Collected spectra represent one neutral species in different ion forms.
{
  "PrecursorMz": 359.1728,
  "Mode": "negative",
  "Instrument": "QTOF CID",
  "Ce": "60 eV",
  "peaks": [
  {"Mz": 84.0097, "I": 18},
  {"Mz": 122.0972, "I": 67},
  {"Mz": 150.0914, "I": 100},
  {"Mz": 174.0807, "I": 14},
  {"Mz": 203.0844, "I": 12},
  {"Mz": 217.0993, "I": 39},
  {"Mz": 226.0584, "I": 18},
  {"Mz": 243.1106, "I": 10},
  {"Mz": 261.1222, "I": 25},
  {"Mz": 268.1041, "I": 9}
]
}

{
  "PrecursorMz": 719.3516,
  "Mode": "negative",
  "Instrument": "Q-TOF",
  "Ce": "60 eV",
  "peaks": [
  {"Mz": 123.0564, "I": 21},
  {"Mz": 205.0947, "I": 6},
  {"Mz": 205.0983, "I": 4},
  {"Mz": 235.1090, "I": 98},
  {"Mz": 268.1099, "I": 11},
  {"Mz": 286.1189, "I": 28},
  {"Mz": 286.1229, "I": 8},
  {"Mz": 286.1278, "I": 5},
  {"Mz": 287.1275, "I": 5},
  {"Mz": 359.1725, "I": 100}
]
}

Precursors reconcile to 360.1801 from 359.1728 as [M-H]-, 360.1794 from 719.3516 as [2M-H]-.
1. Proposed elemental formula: C18H24N4O4
2. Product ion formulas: from the [2M-H]- precursor, 359.1725 C18H23N4O4-, 286.1189 C15H16N3O3-, 268.1099 C15H14N3O2-, 235.1090 C12H15N2O3-, 123.0564 C6H7N2O-
3. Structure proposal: C1(O)CC(c2nnc(CC)o2)N(C(=O)c2cc(O)nc(CC(C)C)c2)C1
